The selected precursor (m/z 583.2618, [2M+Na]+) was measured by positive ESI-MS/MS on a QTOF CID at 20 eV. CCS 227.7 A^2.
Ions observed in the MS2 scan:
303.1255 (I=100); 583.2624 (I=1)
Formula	C13H20N4OS
Fragments	303.1255 C13H20N4NaOS+
